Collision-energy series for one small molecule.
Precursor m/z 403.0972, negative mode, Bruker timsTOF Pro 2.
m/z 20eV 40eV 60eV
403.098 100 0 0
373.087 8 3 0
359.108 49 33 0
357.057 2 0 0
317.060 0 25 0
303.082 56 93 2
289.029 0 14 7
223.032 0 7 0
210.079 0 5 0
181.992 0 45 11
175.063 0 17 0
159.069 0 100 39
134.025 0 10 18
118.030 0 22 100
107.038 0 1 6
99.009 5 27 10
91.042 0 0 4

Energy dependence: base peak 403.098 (C19H19N2O6S-) at low CE -> 118.030 (C7H4NO-) at high CE.
1. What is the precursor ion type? [M-H]-
2. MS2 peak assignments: 359.108 C18H19N2O4S-, 317.060 C15H13N2O4S-, 303.082 C15H15N2O3S-, 289.029 C13H9N2O4S-, 181.992 C7H4NO3S-, 159.069 C10H9NO-, 118.030 C7H4NO-, 99.009 C4H3O3-
3. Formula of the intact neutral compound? C19H20N2O6S
4. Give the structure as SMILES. CCOc1cccc(NS(=O)(=O)c2ccc(N3CC(C(=O)O)CC3=O)cc2)c1
